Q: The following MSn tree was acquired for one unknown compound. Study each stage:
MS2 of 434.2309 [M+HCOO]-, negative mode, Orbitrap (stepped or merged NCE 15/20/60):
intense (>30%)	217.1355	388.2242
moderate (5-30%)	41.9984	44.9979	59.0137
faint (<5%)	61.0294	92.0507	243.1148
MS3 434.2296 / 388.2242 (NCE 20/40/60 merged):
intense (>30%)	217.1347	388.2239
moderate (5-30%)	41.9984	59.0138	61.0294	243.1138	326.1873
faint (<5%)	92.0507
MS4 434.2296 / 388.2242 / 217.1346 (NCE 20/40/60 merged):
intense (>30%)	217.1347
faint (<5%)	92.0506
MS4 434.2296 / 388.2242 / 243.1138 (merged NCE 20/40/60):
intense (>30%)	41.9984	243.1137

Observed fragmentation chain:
C22H32N3O6-, minus CH2O2 gives C21H30N3O4-, minus C8H13NO3 gives C13H17N2O-
C22H32N3O6-, minus CH2O2 gives C21H30N3O4-, minus C7H15NO2 gives C14H15N2O2-
Question: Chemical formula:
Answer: C21H31N3O4
Question: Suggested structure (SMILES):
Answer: O=C(Nc1ccc(C(=O)N2CCCCCC2)cc1)N1CCC(OCCO)CC1
